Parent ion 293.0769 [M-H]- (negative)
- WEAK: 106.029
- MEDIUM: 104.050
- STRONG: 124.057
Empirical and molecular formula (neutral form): C14H15FN2O2S
What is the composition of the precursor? C14H14FN2O2S-
Give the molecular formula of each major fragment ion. 124.057 C7H7FN-, 104.050 C7H6N-
Suggested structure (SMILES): Cc1cc(CSCC(=O)Nc2ccc(C)c(F)c2)on1
Instrument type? Bruker timsTOF Pro 2
CE: 40 eV
Collision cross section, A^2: 176.9
